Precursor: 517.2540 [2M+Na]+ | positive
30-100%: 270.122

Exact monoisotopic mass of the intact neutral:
247.1321
What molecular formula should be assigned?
C13H17N3O2
Instrument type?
Bruker timsTOF Pro 2
Which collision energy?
20 eV
CCS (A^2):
224.9
